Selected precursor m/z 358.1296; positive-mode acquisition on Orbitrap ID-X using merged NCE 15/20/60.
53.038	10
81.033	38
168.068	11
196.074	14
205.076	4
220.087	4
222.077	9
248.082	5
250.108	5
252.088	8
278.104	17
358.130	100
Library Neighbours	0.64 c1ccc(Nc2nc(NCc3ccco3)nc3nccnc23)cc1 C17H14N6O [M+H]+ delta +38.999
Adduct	[M+H]+
Formula	C20H15N5O2
Precursor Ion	C20H16N5O2+
Groups	amide; pyridine; furan; pyrazole; alkyne
Smiles	C#CCNC(=O)c1cc(-c2cccnc2)nc2c1cnn2Cc1ccco1
